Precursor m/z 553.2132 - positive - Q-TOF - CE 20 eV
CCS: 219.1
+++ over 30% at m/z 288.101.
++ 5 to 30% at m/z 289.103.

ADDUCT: [2M+Na]+
NEUTRAL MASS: 265.1114
FORMULA: C14H16FNO3
FRAGMENTS: 288.101 C14H16FNNaO3+
